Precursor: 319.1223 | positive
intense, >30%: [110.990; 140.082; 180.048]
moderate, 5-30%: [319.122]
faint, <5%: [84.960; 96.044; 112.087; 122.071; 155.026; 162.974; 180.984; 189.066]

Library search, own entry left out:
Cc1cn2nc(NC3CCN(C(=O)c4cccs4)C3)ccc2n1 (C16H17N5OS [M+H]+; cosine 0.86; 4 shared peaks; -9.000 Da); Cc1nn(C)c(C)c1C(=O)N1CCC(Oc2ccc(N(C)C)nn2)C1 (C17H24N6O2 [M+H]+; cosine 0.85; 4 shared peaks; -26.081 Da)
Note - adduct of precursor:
[M+H]+
Which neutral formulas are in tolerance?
C15H18N4O2S (-0.1 ppm), C13H12F2N8 (-0.9 ppm), C16H24Cl2O2 (-1.0 ppm), C14H20ClFN2O3 (+1.2 ppm), C12H19FN4O3S (-3.7 ppm); 29 CHNOPSFCl formulas within 5 ppm
What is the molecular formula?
C15H18N4O2S
Precursor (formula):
C15H19N4O2S+
Report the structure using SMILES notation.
CN(C)c1cncc(OC2CCN(C(=O)c3cccs3)C2)n1
Instrument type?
Orbitrap ID-X
Collision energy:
30% (normalized)
